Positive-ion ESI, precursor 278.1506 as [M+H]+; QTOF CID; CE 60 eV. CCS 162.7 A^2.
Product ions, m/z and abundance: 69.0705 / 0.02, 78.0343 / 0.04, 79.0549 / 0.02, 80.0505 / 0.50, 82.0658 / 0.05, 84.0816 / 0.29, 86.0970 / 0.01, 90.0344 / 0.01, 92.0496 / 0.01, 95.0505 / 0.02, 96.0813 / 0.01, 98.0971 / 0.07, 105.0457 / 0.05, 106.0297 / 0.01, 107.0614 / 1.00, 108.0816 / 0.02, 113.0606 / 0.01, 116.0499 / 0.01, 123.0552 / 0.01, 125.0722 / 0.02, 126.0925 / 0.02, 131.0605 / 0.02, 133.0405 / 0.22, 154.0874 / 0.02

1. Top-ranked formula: C14H19N3O3
2. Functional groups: amide; lactam; alcohol; pyridine
3. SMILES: CN1CCCCC(C(=O)Nc2ncccc2CO)C1=O
